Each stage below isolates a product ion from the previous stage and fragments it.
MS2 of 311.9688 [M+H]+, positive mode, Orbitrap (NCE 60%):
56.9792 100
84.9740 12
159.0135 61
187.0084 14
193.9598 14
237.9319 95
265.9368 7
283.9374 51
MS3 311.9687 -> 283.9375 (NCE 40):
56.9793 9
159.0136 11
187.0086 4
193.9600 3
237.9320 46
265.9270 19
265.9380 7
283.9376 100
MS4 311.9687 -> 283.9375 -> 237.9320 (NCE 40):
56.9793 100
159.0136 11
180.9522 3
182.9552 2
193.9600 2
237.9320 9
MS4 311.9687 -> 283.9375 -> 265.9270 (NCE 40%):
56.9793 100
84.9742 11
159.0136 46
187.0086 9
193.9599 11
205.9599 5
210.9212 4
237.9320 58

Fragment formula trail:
C12H11BrNO2S+ -(C2H4)-> C10H7BrNO2S+ -(CH2O2)-> C9H5BrNS+
C12H11BrNO2S+ -(C2H4)-> C10H7BrNO2S+ -(H2O)-> C10H5BrNOS+
Molecular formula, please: C12H10BrNO2S. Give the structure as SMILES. CCOC(=O)c1csc(-c2ccccc2Br)n1.
